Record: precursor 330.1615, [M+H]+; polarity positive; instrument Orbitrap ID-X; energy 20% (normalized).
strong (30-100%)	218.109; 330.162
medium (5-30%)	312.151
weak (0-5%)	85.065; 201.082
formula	C18H20FN3O2
smiles	O=C(Nc1nn(-c2ccc(F)cc2)c2c1CCC2)C1CCOCC1
